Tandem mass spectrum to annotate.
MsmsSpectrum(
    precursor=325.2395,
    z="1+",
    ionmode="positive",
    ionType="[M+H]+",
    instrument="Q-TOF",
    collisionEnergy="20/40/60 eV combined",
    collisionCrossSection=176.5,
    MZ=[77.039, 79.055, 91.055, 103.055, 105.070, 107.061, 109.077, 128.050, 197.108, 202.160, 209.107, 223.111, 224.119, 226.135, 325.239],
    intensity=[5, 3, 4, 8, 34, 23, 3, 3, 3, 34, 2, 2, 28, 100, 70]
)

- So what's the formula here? C20H28N4
- What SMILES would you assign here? Cc1cc(C)nc(NCc2ccccc2CN2CCCCCC2)n1
